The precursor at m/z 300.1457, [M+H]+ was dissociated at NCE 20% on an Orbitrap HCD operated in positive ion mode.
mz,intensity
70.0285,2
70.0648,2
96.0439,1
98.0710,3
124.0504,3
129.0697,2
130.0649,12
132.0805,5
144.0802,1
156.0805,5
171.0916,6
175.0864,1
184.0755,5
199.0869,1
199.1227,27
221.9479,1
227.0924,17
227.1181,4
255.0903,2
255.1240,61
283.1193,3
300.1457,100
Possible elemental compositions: C15H17N5O2 (+0.7 ppm), C10H20F3N5S (-2.4 ppm), C12H18FN5O3 (-3.2 ppm), C13H22N3O3P (-4.9 ppm); 11 CHNOPSFCl formulas within 5 ppm. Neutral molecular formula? C15H17N5O2. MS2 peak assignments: 255.1240 C14H15N4O+; 227.0924 C12H11N4O+; 132.0805 C9H10N+; 130.0649 C9H8N+; 124.0504 C5H6N3O+. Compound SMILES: CCn1nncc1C(=O)N1Cc2ccccc2CC1C(N)=O.
